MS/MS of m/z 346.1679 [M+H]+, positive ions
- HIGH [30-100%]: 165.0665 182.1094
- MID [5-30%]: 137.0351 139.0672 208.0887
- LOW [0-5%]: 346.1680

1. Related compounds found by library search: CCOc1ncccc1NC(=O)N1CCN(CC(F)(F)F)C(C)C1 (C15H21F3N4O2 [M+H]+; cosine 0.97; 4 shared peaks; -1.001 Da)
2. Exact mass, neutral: 345.1601
3. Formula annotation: C17H20FN5O2
4. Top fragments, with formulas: 208.0887 C10H11FN3O+; 182.1094 C9H13FN3+; 165.0665 C8H9N2O2+; 139.0672 C7H8FN2+; 137.0351 C6H5N2O2+
5. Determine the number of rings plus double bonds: 10
6. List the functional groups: urea, pyridine, piperazine, aryl fluoride
7. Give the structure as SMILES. CCOc1ccc(NC(=O)N2CCN(c3ncccc3F)CC2)cn1
8. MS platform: Bruker timsTOF Pro 2
9. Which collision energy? 20 eV
10. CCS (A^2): 188.9
